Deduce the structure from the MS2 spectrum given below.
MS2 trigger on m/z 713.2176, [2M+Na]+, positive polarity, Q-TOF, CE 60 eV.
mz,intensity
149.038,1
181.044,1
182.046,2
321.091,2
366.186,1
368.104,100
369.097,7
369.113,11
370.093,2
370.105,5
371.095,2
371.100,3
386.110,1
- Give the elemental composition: C17H19N3O3S
- Functional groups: amide, alcohol, thioether, benzene ring, pyrrolidine
- Structure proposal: Cc1noc(C2CC(O)CN2C(=O)C2SCCc3ccccc32)n1
- Compound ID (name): (3S,5R)-1-(3,4-dihydro-1H-2-benzothiopyran-1-carbonyl)-5-(3-methyl-1,2,4-oxadiazol-5-yl)pyrrolidin-3-ol
